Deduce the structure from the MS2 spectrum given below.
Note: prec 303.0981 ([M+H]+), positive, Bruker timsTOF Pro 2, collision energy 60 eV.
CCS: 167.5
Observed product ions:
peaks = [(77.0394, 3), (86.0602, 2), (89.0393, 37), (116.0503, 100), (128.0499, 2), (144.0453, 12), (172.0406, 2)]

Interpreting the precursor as [M+H]+ gives M = 303.0981 - 1.0073, i.e. 302.0908 Da.
Of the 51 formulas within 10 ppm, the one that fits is C15H14N2O5 (+1.8 ppm, RDBE 10).
My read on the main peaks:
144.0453 C9H6NO+, loss of C6H9NO4
116.0503 C8H6N+, loss of C7H9NO5
Annotated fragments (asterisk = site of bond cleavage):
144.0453 *c1coc(-c2ccccc2)n1
Final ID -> O=C(O)C1COCCN1C(=O)c1coc(-c2ccccc2)n1 | C15H14N2O5
